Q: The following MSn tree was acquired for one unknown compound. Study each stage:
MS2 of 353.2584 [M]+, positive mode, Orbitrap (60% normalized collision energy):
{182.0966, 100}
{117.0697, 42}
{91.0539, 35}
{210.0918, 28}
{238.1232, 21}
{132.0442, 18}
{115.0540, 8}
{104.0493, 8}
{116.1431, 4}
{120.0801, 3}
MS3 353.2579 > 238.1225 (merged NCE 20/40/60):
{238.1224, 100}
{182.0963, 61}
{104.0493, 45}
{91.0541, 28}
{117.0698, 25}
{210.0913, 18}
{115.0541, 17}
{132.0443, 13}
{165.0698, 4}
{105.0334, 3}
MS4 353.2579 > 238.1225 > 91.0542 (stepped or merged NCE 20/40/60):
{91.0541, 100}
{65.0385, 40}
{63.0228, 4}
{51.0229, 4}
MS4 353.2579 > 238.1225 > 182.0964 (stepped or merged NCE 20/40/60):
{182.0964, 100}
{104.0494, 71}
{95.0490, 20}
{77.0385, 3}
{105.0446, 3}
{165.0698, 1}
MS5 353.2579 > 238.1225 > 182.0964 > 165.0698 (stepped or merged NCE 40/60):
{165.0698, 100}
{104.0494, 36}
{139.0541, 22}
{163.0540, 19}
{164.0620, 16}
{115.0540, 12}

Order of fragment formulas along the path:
C23H33N2O+ -(C7H17N)-> C16H16NO+ -(C3H4O)-> C13H12N+ -(H3N)-> C13H9+
FORMULA: C23H33N2O+
SMILES: CC(C)[N+](C)(CCC(C(N)=O)(c1ccccc1)c1ccccc1)C(C)C
NAME: isopropamide
